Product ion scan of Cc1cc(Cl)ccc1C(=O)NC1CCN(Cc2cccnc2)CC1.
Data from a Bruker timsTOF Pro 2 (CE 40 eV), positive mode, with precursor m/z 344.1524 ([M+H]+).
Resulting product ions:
mz	Relative intensity (%)	Ion
82.065	30	C5H8N+
92.050	24	C6H6N+
94.065	61	C6H8N+
125.016	22	C7H6Cl+
153.011	100	C8H6ClO+
175.123	12	C11H15N2+
